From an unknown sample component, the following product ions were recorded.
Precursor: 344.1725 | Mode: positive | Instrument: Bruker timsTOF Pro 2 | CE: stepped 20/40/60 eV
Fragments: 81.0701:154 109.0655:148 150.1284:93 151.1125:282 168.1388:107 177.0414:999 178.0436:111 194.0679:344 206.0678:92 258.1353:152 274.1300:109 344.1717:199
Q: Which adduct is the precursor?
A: [M+H]+
Q: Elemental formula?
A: C17H21N5O3
Q: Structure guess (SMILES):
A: Cn1cnc2c(C(=O)N3CC4(CCC4)C3C3CCCO3)n[nH]c2c1=O
